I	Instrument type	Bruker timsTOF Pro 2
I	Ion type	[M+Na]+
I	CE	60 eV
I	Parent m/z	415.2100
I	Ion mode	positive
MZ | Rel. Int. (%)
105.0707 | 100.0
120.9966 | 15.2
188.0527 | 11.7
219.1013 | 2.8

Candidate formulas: C18H29ClN8 (+1.0 ppm), C23H28N4O2 (-1.1 ppm), C20H29FN4O3 (-4.1 ppm), C20H32N4O2S (-9.7 ppm); 55 CHNOPSFCl formulas within 10 ppm. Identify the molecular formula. C23H28N4O2. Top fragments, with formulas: 105.0707 C8H9+. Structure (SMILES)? Cc1ccc(CN(C)CCC(=O)Nc2c(C)n(C)n(-c3ccccc3)c2=O)cc1. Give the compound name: N-(1,5-dimethyl-3-oxo-2-phenyl-2,3-dihydro-1H-pyrazol-4-yl)-3-{methyl[(4-methylphenyl)methyl]amino}propanamide.
